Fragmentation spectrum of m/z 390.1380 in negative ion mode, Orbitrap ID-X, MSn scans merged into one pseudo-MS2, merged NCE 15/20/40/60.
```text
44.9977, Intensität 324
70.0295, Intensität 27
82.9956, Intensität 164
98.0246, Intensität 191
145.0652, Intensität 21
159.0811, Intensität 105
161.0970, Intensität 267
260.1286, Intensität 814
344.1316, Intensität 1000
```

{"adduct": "[M+HCOO]-", "formula": "C19H23NO3S", "fragments": "344.1316 C19H22NO3S-, 260.1286 C15H18NO3-, 161.0970 C11H13O-, 159.0811 C11H11O-, 98.0246 C4H4NO2-, 82.9956 C4H3S-", "smiles": "CC(O)(CNC(=O)C1(c2ccccc2)CCOCC1)c1cccs1"}
